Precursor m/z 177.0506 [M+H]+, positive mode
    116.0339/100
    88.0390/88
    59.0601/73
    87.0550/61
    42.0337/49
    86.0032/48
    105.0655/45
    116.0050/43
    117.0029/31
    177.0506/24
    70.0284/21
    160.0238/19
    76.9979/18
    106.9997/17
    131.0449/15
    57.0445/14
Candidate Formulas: C5H8N2O5 (0.0 ppm), C8H13ClS (+3.8 ppm), C6H12N2S2 (-4.9 ppm); 4 CHNOPSFCl formulas within 5 ppm
Formula: C5H8N2O5
Fragments: 160.0238 C5H6NO5+, 116.0339 C4H6NO3+, 105.0655 C3H9N2O2+, 88.0390 C3H6NO2+, 87.0550 C3H7N2O+, 70.0284 C3H4NO+, 59.0601 C2H7N2+, 42.0337 C2H4N+
Rdbe: 3
Class: Carboxylic acids and derivatives / Amino acids, peptides, and analogues
Smiles: NC(CNC(=O)C(=O)O)C(=O)O
Name: Dencichin
Main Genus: Lathyrus
Instrument: Orbitrap ID-X
Collision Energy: stepped or merged NCE 15/20/60
